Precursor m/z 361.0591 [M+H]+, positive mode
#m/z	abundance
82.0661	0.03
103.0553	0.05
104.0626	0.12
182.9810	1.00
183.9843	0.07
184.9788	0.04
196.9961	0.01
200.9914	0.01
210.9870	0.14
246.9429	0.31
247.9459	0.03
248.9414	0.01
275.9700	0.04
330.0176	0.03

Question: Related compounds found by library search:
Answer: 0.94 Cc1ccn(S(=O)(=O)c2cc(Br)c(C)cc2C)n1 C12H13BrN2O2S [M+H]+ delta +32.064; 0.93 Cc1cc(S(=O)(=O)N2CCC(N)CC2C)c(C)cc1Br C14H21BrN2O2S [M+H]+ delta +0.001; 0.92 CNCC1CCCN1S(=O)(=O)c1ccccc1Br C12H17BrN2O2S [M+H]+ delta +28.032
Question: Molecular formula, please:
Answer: C14H21BrN2O2S
Question: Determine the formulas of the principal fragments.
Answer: 275.9700 C9H11BrNO2S+; 246.9429 C8H8BrO2S+; 182.9810 C8H8Br+; 104.0626 C8H8+; 103.0553 C8H7+; 82.0661 C5H8N+
Question: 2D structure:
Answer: CNC1CCN(S(=O)(=O)c2cc(C)c(Br)cc2C)CC1
Question: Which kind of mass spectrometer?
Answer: Bruker timsTOF Pro 2
Question: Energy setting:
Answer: 40 eV
Question: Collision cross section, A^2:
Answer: 175.0
